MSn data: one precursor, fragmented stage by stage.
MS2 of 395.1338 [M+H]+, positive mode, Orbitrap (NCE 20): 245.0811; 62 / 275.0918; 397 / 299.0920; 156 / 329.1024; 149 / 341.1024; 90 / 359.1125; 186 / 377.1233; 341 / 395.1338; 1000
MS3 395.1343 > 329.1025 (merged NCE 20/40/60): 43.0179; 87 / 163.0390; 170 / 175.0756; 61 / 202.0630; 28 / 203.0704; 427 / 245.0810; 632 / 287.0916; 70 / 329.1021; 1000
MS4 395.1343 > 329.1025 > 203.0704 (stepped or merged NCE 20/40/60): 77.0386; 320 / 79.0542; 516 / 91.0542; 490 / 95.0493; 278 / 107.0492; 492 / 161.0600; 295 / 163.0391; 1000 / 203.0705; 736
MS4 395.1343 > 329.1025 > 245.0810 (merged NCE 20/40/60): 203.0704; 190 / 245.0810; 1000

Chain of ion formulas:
C19H23O9+ -(CH6O3)-> C18H17O6+ -(C6H6O3)-> C12H11O3+
C19H23O9+ -(CH6O3)-> C18H17O6+ -(C4H4O2)-> C14H13O4+
formula: C19H22O9
np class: Polyketides; Chromanes; Chromones
smiles: CC(=O)Cc1cc(=O)c2c(C)cc(O)c(C3OC(CO)C(O)C(O)C3O)c2o1
name: Aloeresin B
